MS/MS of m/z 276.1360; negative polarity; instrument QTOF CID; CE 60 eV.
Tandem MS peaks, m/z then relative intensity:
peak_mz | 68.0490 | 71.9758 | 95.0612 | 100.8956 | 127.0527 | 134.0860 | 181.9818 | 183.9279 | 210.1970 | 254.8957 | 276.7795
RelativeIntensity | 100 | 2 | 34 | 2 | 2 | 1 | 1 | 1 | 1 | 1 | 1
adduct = [M-H]-
formula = C14H19N3O3
fragments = 95.0612 C5H7N2-; 68.0490 C4H6N-
smiles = Cc1cnn(C)c1C(=O)N1CCC2(C(=O)O)CCCC12
